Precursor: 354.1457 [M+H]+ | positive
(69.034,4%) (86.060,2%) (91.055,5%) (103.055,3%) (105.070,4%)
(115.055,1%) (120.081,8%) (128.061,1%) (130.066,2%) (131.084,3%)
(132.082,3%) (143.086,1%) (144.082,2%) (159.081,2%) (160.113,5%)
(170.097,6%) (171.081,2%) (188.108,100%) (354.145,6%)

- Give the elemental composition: C19H19N3O4
- Please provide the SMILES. c1cccc(C(CN2CCCC2=O)NC(=O)c2cccc(C(=O)O)n2)c1
- Instrument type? Bruker timsTOF Pro 2
- Energy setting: 20/40/60 eV combined
- Collision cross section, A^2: 183.3
